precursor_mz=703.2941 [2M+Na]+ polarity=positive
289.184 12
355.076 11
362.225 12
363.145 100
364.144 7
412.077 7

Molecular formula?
C18H20N4O3
Which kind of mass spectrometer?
Bruker timsTOF Pro 2
Collision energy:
20 eV
Collision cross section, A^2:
247.4
